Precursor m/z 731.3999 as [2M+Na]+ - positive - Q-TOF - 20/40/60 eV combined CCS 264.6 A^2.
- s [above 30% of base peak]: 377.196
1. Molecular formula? C20H26N4O2
2. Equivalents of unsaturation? 10
